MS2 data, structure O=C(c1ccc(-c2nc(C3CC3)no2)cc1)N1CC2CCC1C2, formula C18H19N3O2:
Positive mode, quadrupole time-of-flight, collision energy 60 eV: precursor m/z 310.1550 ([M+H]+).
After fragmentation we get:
mz | rel. int.
:-: | :-:
75.023 | 5.4
76.031 | 8.0
77.039 | 8.6
79.055 | 12.5
81.071 | 8.4
90.034 | 2.6
103.019 | 18.0
104.026 | 100.0
115.055 | 4.0
121.052 | 2.4
132.022 | 9.1
132.046 | 2.1
140.050 | 6.5
148.040 | 4.6
213.067 | 7.7
Collision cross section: 182.2
